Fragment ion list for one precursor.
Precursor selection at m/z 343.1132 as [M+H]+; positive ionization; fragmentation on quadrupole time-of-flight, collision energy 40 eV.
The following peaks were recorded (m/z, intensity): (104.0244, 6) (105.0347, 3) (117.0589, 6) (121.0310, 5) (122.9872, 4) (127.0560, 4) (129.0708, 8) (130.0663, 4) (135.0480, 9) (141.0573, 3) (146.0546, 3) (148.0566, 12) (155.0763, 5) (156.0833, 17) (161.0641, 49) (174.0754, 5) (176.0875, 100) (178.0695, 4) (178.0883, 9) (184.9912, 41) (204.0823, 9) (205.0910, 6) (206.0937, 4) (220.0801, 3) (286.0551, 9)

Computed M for [M+H]+: 343.1132 - 1.0073 = 342.1059
formula_candidates=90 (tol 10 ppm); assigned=C15H19FN2O4S; error=+2.8 ppm; rdbe=7
So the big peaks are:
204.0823 C12H11FNO+, loss of C3H9NO3S
176.0875 C11H11FN+, loss of C4H9NO4S
156.0833 C8H14NS+, loss of C7H6FNO4
148.0566 C9H7FN+, loss of C6H13NO4S
104.0244 C7H4O+, loss of C8H16FN2O3S
Fragment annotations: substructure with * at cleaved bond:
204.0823 *c1ccc(C(=O)N2CCC=C(F)C2)cc1
104.0244 *C(=O)c1ccc(*)cc1
The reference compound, CN(CCO)S(=O)(=O)c1ccc(C(=O)N2CCC=C(F)C2)cc1, has the formula C15H19FN2O4S.
